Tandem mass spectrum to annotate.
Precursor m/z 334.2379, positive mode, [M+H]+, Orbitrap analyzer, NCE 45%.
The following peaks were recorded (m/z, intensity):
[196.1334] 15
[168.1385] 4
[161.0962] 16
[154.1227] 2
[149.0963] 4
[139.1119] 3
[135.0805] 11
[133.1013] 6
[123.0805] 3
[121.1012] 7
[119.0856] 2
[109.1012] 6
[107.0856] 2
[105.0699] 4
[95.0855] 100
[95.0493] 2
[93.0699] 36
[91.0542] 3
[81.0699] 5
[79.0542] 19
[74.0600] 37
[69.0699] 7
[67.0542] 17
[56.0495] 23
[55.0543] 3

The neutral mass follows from [M+H]+ as 334.2379 - 1.0073 = 333.2306 Da.
Candidates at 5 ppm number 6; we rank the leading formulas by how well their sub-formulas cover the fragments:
C20H31NO3 +0.7 ppm, 100%
C14H32N5O2P +3.8 ppm, 86%
C13H31N7OS -1.4 ppm, 82%
C18H33F2NS +1.3 ppm, 67%
best_formula=C20H31NO3 ppm_error=+0.7 rdbe=6
Annotated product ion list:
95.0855 C7H11+, loss of C13H21NO3
93.0699 C7H9+, loss of C13H23NO3
79.0542 C6H7+, loss of C14H25NO3
74.0600 C3H8NO+, loss of C17H24O2
56.0495 C3H6N+, loss of C17H26O3
Which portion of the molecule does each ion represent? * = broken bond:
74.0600 *CC(O)CN*
Pretty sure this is Cc1cccc(C)c1OCC(O)CNC1CCCC12CCOCC2 - formula checks out as C20H31NO3.
